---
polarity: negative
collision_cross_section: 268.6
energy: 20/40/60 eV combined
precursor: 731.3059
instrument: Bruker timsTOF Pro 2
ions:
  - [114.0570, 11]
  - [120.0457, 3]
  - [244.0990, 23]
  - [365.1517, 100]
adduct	[2M-H]-
neutral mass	366.1580
formula	C21H22N2O4
precursor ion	C42H43N4O8-
fragments	365.1517 C21H21N2O4-; 244.0990 C14H14NO3-; 120.0457 C7H6NO-; 114.0570 C5H8NO2-
smiles	O=C(CC(NC(=O)c1ccccc1)c1ccccc1)NCC1(C(=O)O)CC1
